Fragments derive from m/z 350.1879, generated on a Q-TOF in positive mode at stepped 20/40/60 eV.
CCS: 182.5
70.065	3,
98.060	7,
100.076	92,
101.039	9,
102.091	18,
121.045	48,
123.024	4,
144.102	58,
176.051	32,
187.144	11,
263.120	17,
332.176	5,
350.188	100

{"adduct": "[M+H]+", "candidate_formulas": "C18H24FN3O3 (+1.3 ppm), C15H25F2N3O4 (-2.0 ppm), C10H23N9O5 (-4.6 ppm), C18H27N3O2S (-5.1 ppm); 38 CHNOPSFCl formulas within 10 ppm", "formula": "C18H24FN3O3", "diagnostic_ions": "100.076 = methylene-morpholinium", "smiles": "O1CCN(CC(O)CN(C)Cc2ncc(-c3ccccc3F)o2)CC1", "name": "1-({[5-(2-fluorophenyl)-1,3-oxazol-2-yl]methyl}(methyl)amino)-3-(morpholin-4-yl)propan-2-ol"}
